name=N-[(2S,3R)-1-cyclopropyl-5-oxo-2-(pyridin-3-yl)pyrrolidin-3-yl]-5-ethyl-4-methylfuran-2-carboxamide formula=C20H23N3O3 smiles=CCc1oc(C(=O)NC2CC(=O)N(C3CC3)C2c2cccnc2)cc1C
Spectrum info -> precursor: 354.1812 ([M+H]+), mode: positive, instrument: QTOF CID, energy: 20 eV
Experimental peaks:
137.0604 7 C8H9O2+
154.0871 11 C8H12NO2+
173.1079 15 C11H13N2+
201.1027 100 C12H13N2O+
255.1133 3 C15H15N2O2+
297.1236 3 C17H17N2O3+
354.1816 77 C20H24N3O3+
Collision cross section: 196.9
